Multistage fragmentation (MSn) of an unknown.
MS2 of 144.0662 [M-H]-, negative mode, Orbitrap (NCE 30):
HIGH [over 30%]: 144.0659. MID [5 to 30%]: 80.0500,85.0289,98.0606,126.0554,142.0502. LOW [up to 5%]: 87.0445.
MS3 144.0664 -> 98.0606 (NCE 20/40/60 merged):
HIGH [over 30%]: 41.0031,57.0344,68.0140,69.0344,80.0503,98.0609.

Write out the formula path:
C6H10NO3- -(CH2O2)-> C5H8NO-
FORMULA	C6H11NO3
SMILES	CC1(C(=O)O)CC(O)CN1
